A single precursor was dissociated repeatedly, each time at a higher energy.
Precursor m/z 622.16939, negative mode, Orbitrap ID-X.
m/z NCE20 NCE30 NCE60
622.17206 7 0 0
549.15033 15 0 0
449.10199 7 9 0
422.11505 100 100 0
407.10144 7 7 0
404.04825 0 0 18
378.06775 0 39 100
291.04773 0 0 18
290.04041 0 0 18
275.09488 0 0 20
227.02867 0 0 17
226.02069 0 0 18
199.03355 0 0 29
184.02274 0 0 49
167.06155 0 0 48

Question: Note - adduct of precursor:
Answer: [M-H]-
Question: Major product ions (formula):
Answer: 549.15033 C27H23F2N6O3S-
Question: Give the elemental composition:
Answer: C29H27F2N7O5S
Question: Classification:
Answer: Benzenoids > Benzene and substituted derivatives > N-phenylureas
Question: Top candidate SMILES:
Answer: CONC(=O)Nc1ccc(-c2sc3c(c2CN(C)C)c(=O)n(-c2ccc(OC)nn2)c(=O)n3Cc2c(F)cccc2F)cc1
Question: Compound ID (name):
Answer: Relugolix
